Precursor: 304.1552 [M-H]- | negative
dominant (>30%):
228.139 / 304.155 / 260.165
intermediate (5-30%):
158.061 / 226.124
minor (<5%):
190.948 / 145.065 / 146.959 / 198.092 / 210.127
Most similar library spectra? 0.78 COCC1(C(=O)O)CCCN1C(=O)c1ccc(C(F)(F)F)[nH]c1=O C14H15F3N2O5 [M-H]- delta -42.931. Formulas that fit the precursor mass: C17H23NO4 (-0.8 ppm), C15H22F3NO2 (+7.3 ppm), C13H27N3OS2 (+9.6 ppm), C7H22ClF2N9 (-9.8 ppm); 18 CHNOPSFCl formulas within 10 ppm. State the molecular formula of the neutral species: C17H23NO4. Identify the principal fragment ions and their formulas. 260.165 C16H22NO2-; 228.139 C15H18NO-; 226.124 C15H16NO-; 158.061 C10H8NO-. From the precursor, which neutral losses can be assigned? CO2 (carbon dioxide) to 260.165. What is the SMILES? CCc1ccccc1C(=O)N1CCCC(COC)(C(=O)O)C1. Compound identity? 1-(2-ethylbenzoyl)-3-(methoxymethyl)piperidine-3-carboxylic acid. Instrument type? Bruker timsTOF Pro 2. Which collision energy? stepped 20/40/60 eV. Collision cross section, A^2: 185.8.
